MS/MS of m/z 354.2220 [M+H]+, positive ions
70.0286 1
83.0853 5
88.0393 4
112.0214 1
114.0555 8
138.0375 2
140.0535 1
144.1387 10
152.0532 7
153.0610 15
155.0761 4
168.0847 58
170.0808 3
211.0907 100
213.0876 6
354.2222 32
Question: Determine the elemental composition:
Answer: C18H31N3O2S
Question: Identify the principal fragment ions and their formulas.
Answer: 211.0907 C10H15N2OS+, 168.0847 C9H14NS+, 153.0610 C8H11NS+, 144.1387 C8H18NO+, 114.0555 C5H8NO2+
Question: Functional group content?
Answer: urea; morpholine; thiazole
Question: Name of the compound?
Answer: N-[2-(4-tert-butyl-1,3-thiazol-2-yl)ethyl]-3-(2-methylpropyl)morpholine-4-carboxamide
Question: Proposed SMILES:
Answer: CC(C)CC1COCCN1C(=O)NCCc1nc(C(C)(C)C)cs1
Question: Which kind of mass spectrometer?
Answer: Bruker timsTOF Pro 2
Question: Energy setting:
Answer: 20/40/60 eV combined
Question: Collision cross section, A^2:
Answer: 189.0
